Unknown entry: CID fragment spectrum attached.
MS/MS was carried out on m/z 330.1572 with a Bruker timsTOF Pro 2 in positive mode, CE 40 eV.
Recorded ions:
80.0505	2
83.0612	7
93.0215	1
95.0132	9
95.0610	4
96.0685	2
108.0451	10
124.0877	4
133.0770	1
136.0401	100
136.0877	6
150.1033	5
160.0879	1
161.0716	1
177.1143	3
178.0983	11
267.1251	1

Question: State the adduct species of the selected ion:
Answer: [M+H]+
Question: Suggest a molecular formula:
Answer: C16H19N5O3
Question: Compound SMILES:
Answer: COc1ccc(C(=O)NC2CCC(=O)NC2c2nccn2C)cn1
Question: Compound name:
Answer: 6-methoxy-N-[(2R,3R)-2-(1-methyl-1H-imidazol-2-yl)-6-oxopiperidin-3-yl]pyridine-3-carboxamide
